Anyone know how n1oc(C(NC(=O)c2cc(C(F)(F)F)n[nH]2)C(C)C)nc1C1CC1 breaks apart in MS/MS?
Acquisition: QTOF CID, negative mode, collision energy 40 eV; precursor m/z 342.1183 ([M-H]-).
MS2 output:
#ProductMz	rel_int [%]
135.0173	100
232.0695	19
160.0125	17
257.0636	12
65.0136	9
139.0513	6
178.0238	5
162.0042	4
136.0509	3
230.0531	2
214.0608	2
146.0412	2
CCS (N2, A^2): 195.8
